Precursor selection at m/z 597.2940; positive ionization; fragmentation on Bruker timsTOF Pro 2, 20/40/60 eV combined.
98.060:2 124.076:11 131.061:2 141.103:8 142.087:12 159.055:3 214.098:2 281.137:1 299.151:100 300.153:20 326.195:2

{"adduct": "[2M+H]+", "formula": "C16H18N4O2", "fragments": "299.151 C16H19N4O2+, 159.055 C9H7N2O+, 141.103 C7H13N2O+, 124.076 C7H10NO+", "groups": "amide, lactam, benzene ring, pyrazole", "smiles": "c1cc2cn[nH]c2cc1CC(=O)N1CC(N2CCCC2=O)C1"}
